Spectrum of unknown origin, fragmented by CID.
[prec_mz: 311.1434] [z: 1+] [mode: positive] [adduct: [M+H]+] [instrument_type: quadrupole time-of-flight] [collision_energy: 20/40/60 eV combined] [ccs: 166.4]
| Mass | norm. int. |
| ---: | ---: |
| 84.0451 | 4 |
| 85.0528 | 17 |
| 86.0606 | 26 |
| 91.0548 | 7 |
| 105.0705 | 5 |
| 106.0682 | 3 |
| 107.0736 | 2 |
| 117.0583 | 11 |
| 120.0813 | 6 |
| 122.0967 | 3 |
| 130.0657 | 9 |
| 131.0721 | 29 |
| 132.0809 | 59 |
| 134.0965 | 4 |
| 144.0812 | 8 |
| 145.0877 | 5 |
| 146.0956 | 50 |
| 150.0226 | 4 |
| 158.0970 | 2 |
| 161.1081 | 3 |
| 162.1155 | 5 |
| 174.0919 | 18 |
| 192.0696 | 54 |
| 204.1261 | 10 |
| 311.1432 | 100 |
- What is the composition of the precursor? C15H23N2O3S+
- Write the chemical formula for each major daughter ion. 204.1261 C12H16N2O+; 192.0696 C7H14NO3S+; 174.0919 C11H12NO+; 146.0956 C10H12N+; 132.0809 C9H10N+; 117.0583 C8H7N+; 86.0606 C4H8NO+; 85.0528 C4H7NO+
- Formula: C15H22N2O3S
- What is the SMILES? CC(C)S(=O)(=O)CC(=O)N1CCN(C)c2ccccc2C1
